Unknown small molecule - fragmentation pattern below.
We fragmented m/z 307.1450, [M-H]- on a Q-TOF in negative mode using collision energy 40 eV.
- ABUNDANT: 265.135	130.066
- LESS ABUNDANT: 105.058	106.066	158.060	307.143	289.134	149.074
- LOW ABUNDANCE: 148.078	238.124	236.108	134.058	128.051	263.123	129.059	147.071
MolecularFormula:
C19H20N2O2
Please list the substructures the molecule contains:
amide; benzene ring
Enter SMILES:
CC(=O)Nc1cc(C(=O)N2CCc3ccccc3C2)ccc1C
